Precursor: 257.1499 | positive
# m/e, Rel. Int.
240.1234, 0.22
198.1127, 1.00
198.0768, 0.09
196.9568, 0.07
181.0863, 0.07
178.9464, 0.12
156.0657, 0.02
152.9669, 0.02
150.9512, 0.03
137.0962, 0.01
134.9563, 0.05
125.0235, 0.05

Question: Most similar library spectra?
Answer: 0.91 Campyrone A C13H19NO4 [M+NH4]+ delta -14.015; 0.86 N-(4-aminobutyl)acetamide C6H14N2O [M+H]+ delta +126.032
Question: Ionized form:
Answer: [M+NH4]+
Question: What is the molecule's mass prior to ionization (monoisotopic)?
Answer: 239.1158
Question: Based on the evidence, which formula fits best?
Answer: C12H17NO4
Question: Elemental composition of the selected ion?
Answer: C12H21N2O4+
Question: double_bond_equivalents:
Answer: 5
Question: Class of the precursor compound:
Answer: Pyranones and derivatives
Question: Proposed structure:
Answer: COc1cc(C(NC(C)=O)C(C)C)oc(=O)c1
Question: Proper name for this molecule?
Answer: Campyrone C
Question: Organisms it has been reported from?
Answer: Aspergillus niger
Question: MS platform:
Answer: Orbitrap ID-X
Question: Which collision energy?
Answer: NCE 20
